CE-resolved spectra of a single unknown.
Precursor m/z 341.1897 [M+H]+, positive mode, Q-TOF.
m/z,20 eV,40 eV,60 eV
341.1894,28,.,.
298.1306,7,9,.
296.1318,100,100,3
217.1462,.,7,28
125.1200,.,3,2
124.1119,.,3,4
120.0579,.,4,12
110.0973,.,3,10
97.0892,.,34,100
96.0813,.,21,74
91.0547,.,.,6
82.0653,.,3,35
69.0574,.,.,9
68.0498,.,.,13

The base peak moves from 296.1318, C15H22NO3S+, at the lowest energy to 97.0892, C6H11N+, at the highest.
- Assigned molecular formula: C17H28N2O3S
- Best-matching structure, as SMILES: CN(C)CC1CCN(CCOc2cccc(S(C)(=O)=O)c2)CC1
